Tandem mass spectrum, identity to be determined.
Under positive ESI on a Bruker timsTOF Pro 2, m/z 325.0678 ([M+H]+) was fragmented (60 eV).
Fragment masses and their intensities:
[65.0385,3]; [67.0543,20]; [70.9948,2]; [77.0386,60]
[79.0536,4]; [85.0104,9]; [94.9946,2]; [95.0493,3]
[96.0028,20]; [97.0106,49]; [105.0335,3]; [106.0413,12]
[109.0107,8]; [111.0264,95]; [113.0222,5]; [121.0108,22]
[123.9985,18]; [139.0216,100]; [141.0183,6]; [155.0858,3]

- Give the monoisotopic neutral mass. 324.0602
- Calculated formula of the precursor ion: C14H17N2O3S2+
- Major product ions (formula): 139.0216 C7H7OS+; 123.9985 C6H4OS+; 121.0108 C7H5S+; 111.0264 C6H7S+; 109.0107 C6H5S+; 97.0106 C5H5S+; 96.0028 C5H4S+; 85.0104 C4H5S+
- Formula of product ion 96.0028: C5H4S+
- Proposed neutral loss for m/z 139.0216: C7H10N2O2S
- Best-fit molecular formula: C14H16N2O3S2
- Double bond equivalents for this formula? 8
- Which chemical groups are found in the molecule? ester; amide; thiophene; thiazole
- SMILES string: CCOC(=O)c1csc(CNC(=O)c2sccc2CC)n1
